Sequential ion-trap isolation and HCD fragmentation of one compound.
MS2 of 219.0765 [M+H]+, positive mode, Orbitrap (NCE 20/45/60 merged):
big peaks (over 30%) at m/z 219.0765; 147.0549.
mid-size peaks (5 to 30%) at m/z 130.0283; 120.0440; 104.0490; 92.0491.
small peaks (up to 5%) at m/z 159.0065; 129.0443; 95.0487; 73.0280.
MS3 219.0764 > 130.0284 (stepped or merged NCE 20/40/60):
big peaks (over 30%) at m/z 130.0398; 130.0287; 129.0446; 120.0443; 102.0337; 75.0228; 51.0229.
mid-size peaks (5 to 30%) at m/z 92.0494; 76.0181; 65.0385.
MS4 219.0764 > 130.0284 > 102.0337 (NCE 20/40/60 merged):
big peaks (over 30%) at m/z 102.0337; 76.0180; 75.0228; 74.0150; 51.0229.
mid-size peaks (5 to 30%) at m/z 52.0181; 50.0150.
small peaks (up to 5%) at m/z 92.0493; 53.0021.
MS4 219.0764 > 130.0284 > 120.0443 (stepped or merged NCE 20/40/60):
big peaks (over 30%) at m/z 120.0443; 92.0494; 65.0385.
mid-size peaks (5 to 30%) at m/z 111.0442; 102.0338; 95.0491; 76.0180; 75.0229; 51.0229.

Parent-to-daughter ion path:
C11H11N2O3+ -(C3H7NO2)-> C8H4NO+ -(CO)-> C7H4N+
- Which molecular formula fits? C11H10N2O3
- Any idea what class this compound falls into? Organoheterocyclic compounds > Diazanaphthalenes
- Give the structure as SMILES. O=C(O)CCn1cnc2ccccc2c1=O
